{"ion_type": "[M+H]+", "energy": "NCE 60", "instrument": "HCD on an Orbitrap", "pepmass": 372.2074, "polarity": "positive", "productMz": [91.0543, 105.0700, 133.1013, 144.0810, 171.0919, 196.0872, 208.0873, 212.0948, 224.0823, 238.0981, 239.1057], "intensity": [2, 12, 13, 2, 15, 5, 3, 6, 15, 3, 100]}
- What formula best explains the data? C24H25N3O
- 2D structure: COc1ccc(-n2cnc3cc(NCc4ccc(C(C)C)cc4)ccc32)cc1
